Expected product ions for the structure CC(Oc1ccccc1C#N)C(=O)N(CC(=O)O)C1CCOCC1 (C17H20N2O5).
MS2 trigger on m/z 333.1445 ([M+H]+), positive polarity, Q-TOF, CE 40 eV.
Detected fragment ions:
+++ (over 30%): m/z 146.0604 [C9H8NO+]
++ (5 to 30%): m/z 85.0654 [C5H9O+] 119.0496 [C8H7O+] 120.0452 [C7H6NO+]
+ (up to 5%): m/z 91.0545 [C7H7+]
